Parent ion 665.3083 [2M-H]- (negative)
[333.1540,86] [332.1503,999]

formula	C18H23NO5
fragments	332.1503 C18H22NO5-
instrument	Bruker timsTOF Pro 2
collision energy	20 eV
ccs	248.8
